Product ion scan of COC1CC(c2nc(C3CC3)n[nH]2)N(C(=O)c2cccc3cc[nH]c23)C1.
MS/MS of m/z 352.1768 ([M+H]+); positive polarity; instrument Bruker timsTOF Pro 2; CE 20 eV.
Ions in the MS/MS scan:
> 30 %: m/z 144.045 [C9H6NO+]; 352.177 [C19H22N5O2+]
5–30 %: m/z 136.088 [C7H10N3+]; 160.088 [C9H10N3+]; 209.141 [C10H17N4O+]; 217.098 [C12H13N2O2+]; 235.119 [C11H15N4O2+]
≤ 5 %: m/z 207.125 [C10H15N4O+]; 320.151 [C18H18N5O+]
